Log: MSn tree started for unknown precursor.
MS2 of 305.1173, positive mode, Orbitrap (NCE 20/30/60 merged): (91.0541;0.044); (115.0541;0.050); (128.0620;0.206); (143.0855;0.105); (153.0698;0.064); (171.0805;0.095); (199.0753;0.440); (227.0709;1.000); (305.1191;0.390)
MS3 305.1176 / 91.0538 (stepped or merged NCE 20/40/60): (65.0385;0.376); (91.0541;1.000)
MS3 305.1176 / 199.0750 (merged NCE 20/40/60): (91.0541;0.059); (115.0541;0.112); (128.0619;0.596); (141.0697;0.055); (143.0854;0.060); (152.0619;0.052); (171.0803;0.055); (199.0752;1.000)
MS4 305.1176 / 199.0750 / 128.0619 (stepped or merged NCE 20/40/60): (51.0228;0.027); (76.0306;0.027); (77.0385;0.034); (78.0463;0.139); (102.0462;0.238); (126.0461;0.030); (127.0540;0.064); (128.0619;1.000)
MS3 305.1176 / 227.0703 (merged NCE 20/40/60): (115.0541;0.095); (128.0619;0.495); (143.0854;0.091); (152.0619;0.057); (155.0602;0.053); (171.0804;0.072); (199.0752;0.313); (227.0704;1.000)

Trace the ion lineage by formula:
C20H17O3+, minus C13H10O3 gives C7H7+
C20H17O3+, minus C7H6O gives C13H11O2+
C20H17O3+, minus C6H6 gives C14H11O3+
1. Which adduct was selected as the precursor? [M+H]+
2. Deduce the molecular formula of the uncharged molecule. C20H16O3
3. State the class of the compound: Phenylpropanoids and polyketides / Coumarins and derivatives
4. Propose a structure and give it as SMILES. Cc1coc2cc3oc(=O)c(Cc4ccccc4)c(C)c3cc12
